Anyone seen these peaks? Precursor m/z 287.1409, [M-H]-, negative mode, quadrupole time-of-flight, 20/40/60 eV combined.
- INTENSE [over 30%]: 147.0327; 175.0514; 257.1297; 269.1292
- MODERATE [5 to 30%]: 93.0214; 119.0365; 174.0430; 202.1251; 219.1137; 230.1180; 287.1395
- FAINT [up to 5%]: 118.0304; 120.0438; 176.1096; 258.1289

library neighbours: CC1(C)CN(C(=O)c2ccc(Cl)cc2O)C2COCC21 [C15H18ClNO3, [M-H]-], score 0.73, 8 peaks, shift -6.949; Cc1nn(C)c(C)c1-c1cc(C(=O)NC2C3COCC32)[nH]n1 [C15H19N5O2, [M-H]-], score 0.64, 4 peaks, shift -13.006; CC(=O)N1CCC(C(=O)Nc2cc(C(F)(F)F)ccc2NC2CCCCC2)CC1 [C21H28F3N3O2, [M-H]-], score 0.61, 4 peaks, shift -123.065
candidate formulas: C9H20N8OS (+0.3 ppm), C16H20N2O3 (+2.7 ppm), C15H25ClO3 (-3.6 ppm), C13H24N2O3S (-9.0 ppm), C11H18F2N6O (-9.9 ppm); 21 CHNOPSFCl formulas within 10 ppm
formula: C16H20N2O3
precursor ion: C16H19N2O3-
fragments: 269.1292 C16H17N2O2-; 257.1297 C15H17N2O2-; 175.0514 C9H7N2O2-; 174.0430 C9H6N2O2-; 147.0327 C8H5NO2-
neutral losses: H2O (water) to 269.1292; CH2O (formaldehyde) to 257.1297
smiles: O=C(NCC#CCO)c1ccnc(OC2CCCCC2)c1
name: 2-(cyclohexyloxy)-N-(4-hydroxybut-2-yn-1-yl)pyridine-4-carboxamide
